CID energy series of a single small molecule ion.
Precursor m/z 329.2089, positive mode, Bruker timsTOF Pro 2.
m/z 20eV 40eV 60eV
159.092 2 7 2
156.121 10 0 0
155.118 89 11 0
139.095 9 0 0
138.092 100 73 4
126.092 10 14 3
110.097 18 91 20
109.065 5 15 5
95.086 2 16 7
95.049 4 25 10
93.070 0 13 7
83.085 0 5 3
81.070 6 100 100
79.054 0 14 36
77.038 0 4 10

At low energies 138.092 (C8H12NO+) dominates the spectrum; 81.070 (C6H9+) does so at high energies.
Which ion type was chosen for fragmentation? [M+H]+
Annotate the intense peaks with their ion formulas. 155.118 C8H15N2O+; 138.092 C8H12NO+; 126.092 C7H12NO+; 110.097 C7H12N+; 109.065 C7H9O+; 95.086 C7H11+; 95.049 C6H7O+; 93.070 C7H9+
Identify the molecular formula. C17H24N6O
Proposed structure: Cc1cccc(C)c1-n1nnnc1CNC1CCCCC1C(N)=O
